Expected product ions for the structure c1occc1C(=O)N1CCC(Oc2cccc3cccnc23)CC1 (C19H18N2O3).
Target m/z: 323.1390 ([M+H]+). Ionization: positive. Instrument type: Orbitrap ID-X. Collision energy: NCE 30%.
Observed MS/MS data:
95.013 0.61 = C5H3O2+ / 110.060 0.03 = C6H8NO+ / 124.039 0.10 = C6H6NO2+ / 146.060 0.14 = C9H8NO+ / 178.086 1.00 = C10H12NO2+ / 323.139 0.14 = C19H19N2O3+
